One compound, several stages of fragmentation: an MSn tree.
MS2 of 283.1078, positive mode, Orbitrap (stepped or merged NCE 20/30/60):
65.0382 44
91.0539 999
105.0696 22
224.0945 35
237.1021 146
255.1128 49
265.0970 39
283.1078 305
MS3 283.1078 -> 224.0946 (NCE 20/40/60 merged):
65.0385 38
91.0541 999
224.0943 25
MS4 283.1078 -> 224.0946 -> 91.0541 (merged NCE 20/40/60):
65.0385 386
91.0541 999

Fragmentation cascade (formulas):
C16H15N2O3+ -(C2H3O2)-> C14H12N2O+ -(C7H5N2O)-> C7H7+
Adduct	[M+H]+
Formula	C16H14N2O3
Smiles	O=C(O)COc1nn(Cc2ccccc2)c2ccccc12
Name	bendazac
